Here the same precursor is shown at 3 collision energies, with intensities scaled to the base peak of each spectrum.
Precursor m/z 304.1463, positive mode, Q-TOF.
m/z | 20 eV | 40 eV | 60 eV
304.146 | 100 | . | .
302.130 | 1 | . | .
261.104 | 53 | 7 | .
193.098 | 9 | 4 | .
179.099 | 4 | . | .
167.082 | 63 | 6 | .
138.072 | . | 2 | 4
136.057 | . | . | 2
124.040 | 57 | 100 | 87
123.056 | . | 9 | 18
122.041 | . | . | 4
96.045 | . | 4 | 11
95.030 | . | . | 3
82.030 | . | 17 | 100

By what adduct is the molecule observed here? [M+H]+. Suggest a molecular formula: C16H18FN3O2. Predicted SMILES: N1(C(=O)c2nc(C)oc2C)CCN(c2ccc(F)cc2)CC1. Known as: 1-(2,5-dimethyl-1,3-oxazole-4-carbonyl)-4-(4-fluorophenyl)piperazine.
